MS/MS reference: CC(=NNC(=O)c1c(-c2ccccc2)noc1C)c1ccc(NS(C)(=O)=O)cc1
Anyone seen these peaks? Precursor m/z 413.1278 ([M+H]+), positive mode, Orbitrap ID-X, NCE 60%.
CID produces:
> 211.0532 51
> 196.0423 72
> 176.0817 32
> 160.0753 33
> 144.0440 745
> 132.0678 999
> 118.0647 121
> 116.0491 63
> 95.0488 35
> 91.0413 154
> 77.0382 30
> 43.0177 42
